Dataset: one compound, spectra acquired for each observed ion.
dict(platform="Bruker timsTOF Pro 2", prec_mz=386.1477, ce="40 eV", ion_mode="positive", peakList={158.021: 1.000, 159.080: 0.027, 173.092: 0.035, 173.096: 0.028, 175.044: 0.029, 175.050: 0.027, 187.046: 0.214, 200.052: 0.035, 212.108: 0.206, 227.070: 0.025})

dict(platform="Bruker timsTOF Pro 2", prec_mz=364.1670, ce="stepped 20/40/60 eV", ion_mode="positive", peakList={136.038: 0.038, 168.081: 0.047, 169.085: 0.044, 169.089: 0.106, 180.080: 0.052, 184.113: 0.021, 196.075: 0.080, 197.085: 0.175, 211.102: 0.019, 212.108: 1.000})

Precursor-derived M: 363.1585 from 386.1477 as [M+Na]+; 363.1597 from 364.1670 as [M+H]+.
FORMULA: C21H21N3O3
FRAGMENTS: from the [M+Na]+ precursor, 212.108 C14H14NO+; 187.046 C8H8N2NaO2+; 158.021 C7H5NNaO2+
SMILES: COc1ccc2[nH]cc(C3=CCN(C(=O)c4ccc(C)[nH]c4=O)CC3)c2c1
